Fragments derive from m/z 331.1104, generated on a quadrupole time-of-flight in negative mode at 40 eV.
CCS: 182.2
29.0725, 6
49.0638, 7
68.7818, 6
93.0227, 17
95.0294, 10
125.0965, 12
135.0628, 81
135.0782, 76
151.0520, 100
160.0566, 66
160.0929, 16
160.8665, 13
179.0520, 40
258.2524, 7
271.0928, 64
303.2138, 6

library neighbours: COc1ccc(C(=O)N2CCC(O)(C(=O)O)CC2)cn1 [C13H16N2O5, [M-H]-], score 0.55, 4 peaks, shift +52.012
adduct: [M-H]-
neutral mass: 332.1172
formula: C17H17FN2O4
fragments: 271.0928 C15H12FN2O2-, 179.0520 C10H8FO2-, 160.0566 C10H7FN-, 135.0628 C9H8F-, 95.0294 C6H4F-
neutral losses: C2H4O2 (acetic acid) to 271.0928
groups: carboxylic acid, amide, benzene ring, aryl fluoride
smiles: C1CC1c1cc(C(=O)NC(C)(CC(=O)O)c2ccc(F)cc2)on1
